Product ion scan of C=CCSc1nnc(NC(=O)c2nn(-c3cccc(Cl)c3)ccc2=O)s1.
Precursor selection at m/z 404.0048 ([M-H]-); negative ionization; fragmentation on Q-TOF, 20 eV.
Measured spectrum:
tall (over 30%): 178.0065	205.0172 [C10H6ClN2O-]	362.9650 [C13H6ClN5O2S2-]	404.0042 [C16H11ClN5O2S2-]. medium (5 to 30%): 224.9906	273.0186	304.9912	334.9710.
